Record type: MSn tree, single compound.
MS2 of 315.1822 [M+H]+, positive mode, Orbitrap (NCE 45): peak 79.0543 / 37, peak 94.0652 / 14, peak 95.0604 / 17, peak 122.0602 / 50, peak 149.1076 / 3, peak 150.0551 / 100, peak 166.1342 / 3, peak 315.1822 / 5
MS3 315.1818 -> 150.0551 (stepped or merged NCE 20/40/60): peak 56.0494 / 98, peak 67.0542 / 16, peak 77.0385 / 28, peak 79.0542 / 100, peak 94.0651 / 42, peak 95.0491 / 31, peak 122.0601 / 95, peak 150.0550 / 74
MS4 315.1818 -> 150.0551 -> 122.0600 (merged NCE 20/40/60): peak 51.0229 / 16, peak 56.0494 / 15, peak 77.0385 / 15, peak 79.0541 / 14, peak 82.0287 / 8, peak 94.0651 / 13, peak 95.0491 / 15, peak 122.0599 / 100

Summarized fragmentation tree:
C17H23N4O2+ -(C9H15N3)-> C8H8NO2+ -(CO)-> C7H8NO+
Formula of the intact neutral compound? C17H22N4O2. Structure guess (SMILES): CCc1cc(C(=O)N2CCC(Cc3cnn(C)c3)C2)cc(=O)[nH]1.
